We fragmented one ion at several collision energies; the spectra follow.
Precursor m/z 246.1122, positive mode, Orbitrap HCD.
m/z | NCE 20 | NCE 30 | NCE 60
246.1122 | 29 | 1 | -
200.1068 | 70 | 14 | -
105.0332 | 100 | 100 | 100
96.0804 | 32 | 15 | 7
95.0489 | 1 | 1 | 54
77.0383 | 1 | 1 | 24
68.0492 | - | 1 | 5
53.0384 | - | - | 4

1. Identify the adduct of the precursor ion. [M+H]+
2. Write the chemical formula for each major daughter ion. 200.1068 C13H14NO+; 105.0332 C7H5O+; 96.0804 C6H10N+; 95.0489 C6H7O+; 77.0383 C6H5+
3. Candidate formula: C14H15NO3
4. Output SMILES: O=C(O)C1C2CCC(C2)N1C(=O)c1ccccc1
